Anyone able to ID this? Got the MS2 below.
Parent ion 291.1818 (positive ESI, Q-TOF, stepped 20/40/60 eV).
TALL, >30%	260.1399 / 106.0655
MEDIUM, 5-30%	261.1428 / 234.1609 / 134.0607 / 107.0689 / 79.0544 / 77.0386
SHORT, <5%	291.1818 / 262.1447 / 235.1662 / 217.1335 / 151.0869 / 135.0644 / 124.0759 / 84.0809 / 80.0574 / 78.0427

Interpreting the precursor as [M+H]+ gives M = 291.1818 - 1.0073, i.e. 290.1745 Da.
10 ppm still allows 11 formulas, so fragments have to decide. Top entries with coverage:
C15H22N4O2 +0.9 ppm, 93%
C8H22N10S -1.5 ppm, 77%
C8H19FN10O +6.2 ppm, 55%
C13H21F3N4 +9.3 ppm, 49%
Fragment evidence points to C15H22N4O2; deviation +0.9 ppm, 7 rings plus double bonds.
Peak-by-peak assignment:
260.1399 C14H18N3O2+, loss of methylamine (CH5N)
234.1609 C13H20N3O+, loss of C2H3NO
217.1335 C13H17N2O+, loss of C2H6N2O
134.0607 C8H8NO+, loss of C7H15N3O
106.0655 C7H8N+, loss of C8H15N3O2
77.0386 C6H5+, loss of C9H18N4O2
Hence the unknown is CNC(=O)NC1CCN(C(=O)c2ncc(C)cc2C)CC1, corresponding to C15H22N4O2.
